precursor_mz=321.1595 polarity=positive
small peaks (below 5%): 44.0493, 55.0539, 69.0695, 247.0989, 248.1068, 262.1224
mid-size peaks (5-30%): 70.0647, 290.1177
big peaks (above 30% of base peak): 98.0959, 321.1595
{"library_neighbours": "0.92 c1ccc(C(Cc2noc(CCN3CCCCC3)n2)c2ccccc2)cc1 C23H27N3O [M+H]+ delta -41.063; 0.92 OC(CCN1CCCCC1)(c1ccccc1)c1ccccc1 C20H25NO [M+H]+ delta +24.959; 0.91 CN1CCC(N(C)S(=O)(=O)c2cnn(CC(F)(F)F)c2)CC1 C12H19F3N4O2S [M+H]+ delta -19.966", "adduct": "[M+H]+", "candidate_formulas": "C20H20N2O2 (-0.8 ppm), C13H25F4O2P (-1.9 ppm), C17H21FN2O3 (-4.4 ppm); 18 CHNOPSFCl formulas within 5 ppm", "formula": "C20H20N2O2", "fragments": "290.1177 C19H16NO2+; 262.1224 C18H16NO+; 98.0959 C6H12N+; 70.0647 C4H8N+; 55.0539 C4H7+", "rdbe": "12", "smiles": "O=C(CN1CCCCC1)Nc1cccc2c1C(=O)c1ccccc1-2", "instrument": "Orbitrap ID-X", "collision_energy": "merged NCE 20/30/60"}
